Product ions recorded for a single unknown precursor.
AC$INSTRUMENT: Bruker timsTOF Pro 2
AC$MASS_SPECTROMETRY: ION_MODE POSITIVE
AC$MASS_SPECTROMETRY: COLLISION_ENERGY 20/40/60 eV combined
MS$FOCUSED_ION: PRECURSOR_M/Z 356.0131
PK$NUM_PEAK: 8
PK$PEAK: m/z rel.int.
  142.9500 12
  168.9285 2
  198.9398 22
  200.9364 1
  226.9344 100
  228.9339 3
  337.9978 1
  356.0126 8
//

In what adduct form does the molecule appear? [M+H]+
Neutral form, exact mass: 355.0055
Parent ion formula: C14H15BrNO5+
What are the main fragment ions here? 226.9344 C8H4BrO3+, 198.9398 C7H4BrO2+, 142.9500 C5H4Br+
What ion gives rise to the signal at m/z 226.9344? C8H4BrO3+
Mass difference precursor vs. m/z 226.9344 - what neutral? C6H11NO2
Elemental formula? C14H14BrNO5
Degrees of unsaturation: 8
Groups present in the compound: carboxylic acid; amide; benzene ring; piperidine; aryl bromide
What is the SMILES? O=C(O)C1CCCN(C(=O)c2cc3c(cc2Br)OCO3)C1
